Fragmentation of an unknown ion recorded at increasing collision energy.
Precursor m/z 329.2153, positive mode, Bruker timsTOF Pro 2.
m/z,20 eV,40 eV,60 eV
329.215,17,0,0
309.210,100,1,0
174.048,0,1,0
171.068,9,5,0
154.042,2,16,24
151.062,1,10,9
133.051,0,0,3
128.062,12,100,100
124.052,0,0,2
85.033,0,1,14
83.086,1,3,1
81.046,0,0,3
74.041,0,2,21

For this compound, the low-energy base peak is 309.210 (C16H26FN4O+) and the high-energy base peak is 128.062 (C5H7FN3+).
Adduct	[M+H]+
Fragments	309.210 C16H26FN4O+; 154.042 C6H5FN3O+; 151.062 C6H7N4O+; 128.062 C5H7FN3+
Formula	C16H26F2N4O
Smiles	CC1CCC(C)(CNC(=O)Nc2cnn(C)c2C(F)F)C1(C)C
